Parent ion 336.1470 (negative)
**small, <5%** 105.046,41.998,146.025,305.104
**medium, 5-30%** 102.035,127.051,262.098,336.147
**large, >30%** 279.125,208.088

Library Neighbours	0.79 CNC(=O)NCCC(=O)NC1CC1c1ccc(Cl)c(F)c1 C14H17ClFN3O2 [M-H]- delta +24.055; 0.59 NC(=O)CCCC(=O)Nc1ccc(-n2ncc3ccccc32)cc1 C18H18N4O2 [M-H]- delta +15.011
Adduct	[M-H]-
Formula	C18H19N5O2
Fragments	279.125 C16H15N4O-; 262.098 C16H12N3O-; 208.088 C13H10N3-; 127.051 C5H7N2O2-; 102.035 C7H4N-; 41.998 CNO-
Rdbe	12
Smiles	CNC(=O)NCCC(=O)Nc1ccc(-n2ncc3ccccc32)cc1
Instrument	Orbitrap ID-X
Collision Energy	merged NCE 15/20/60
